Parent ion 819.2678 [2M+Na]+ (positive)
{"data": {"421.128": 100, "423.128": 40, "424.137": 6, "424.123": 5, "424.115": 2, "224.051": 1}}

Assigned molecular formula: C22H23ClN2O3. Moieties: amide, lactam, benzene ring, piperidine, aryl chloride. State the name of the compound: 1-{1-[4-(3-chlorophenoxy)benzoyl]piperidin-4-yl}pyrrolidin-2-one. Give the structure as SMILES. O=C(c1ccc(Oc2cccc(Cl)c2)cc1)N1CCC(N2CCCC2=O)CC1. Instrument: Bruker timsTOF Pro 2. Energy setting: 20/40/60 eV combined. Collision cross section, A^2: 285.3.
